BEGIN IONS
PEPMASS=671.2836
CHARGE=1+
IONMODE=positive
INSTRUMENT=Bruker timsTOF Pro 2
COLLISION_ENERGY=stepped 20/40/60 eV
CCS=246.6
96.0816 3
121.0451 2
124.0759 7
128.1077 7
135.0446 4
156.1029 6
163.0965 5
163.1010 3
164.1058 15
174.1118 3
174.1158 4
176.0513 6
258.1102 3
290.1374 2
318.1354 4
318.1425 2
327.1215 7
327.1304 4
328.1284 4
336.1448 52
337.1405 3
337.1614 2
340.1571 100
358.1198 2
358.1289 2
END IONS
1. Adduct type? [2M+H]+
2. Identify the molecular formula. C17H21NO6
3. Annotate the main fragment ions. 336.1448 C17H22NO6+; 318.1354 C17H20NO5+; 156.1029 C8H14NO2+; 128.1077 C7H14NO+; 124.0759 C7H10NO+
4. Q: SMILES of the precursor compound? c12cc(CC(=O)N3CCCC(COC)(C(=O)O)C3)ccc1OCO2
5. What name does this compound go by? 1-[2-(1,3-dioxaindan-5-yl)acetyl]-3-(methoxymethyl)piperidine-3-carboxylic acid
